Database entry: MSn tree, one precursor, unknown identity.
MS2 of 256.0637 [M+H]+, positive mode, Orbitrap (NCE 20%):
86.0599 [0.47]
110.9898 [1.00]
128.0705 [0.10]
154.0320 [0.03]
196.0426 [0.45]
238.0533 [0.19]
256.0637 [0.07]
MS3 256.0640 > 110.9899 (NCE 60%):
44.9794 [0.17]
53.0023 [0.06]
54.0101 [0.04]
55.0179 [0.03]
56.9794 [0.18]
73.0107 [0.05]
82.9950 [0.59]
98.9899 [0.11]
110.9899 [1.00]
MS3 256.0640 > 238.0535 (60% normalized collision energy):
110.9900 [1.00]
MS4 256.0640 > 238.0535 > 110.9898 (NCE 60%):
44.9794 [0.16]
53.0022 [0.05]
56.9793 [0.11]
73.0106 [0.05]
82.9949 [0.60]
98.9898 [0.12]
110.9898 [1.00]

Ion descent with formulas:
C11H14NO4S+ -(C6H11NO3)-> C5H3OS+
C11H14NO4S+ -(H2O)-> C11H12NO3S+ -(C6H9NO2)-> C5H3OS+
Question: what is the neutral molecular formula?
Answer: C11H13NO4S
Question: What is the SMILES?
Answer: O=C(O)CC1COCCN1C(=O)c1cccs1
